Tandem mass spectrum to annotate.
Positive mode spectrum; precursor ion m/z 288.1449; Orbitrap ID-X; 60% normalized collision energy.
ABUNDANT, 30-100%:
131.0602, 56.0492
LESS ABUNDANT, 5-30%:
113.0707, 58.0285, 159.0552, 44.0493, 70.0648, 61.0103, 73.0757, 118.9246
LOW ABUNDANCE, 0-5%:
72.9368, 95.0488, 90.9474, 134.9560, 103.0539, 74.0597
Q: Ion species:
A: [M+H]+
Q: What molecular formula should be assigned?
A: C14H17N5O2
Q: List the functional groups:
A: amide, urea, benzene ring, pyrazole
Q: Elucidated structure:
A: CNC(=O)NC1CN(C(=O)Cc2ccc3cn[nH]c3c2)C1
